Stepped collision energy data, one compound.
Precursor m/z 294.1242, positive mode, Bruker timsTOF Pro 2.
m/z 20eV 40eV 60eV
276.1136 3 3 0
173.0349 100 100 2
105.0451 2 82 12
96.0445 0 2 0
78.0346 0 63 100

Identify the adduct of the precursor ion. [M+H]+. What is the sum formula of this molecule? C17H15N3O2. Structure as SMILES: Cc1ccc(C)c(NC(=O)c2cnc3ccccn3c2=O)c1. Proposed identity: N-(2,5-dimethylphenyl)-4-oxo-4H-pyrido[1,2-a]pyrimidine-3-carboxamide.
